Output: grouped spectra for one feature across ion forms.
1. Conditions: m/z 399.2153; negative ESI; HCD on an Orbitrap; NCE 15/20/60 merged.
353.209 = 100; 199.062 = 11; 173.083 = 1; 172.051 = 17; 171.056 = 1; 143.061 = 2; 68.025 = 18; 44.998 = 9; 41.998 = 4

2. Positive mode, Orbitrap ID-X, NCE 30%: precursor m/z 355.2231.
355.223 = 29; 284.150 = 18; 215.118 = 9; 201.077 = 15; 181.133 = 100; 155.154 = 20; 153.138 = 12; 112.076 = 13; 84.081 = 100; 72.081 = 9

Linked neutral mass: 354.2171 from 399.2153 as [M+HCOO]-; 354.2158 from 355.2231 as [M+H]+
Determine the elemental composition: C19H26N6O. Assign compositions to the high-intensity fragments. from the [M+HCOO]- precursor, 353.209 C19H25N6O-, 199.062 C10H7N4O-, 68.025 C2H2N3-, 41.998 CNO-. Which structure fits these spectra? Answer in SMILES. O=C(Nc1cccc(Cn2cncn2)c1)N1CCCC(N2CCCC2)C1.
